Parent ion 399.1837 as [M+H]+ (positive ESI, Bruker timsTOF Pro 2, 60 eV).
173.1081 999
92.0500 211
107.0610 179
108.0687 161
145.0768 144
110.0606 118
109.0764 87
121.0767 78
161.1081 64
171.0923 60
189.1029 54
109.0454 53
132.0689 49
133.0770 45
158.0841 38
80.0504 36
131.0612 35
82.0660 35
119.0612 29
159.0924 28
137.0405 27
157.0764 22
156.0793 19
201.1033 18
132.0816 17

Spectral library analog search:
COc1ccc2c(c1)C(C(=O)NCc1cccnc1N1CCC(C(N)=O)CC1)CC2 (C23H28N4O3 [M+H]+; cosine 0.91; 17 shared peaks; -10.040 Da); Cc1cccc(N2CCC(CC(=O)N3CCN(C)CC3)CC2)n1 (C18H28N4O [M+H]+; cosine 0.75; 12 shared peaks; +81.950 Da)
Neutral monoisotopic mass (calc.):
398.1754
Neutral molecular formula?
C21H23FN4O3
Which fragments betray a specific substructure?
109.0454 = fluorobenzyl
Degree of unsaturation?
12
Please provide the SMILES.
c1ccnc(N2CCC(C(N)=O)CC2)c1CNC(=O)C1Cc2cc(F)ccc2O1
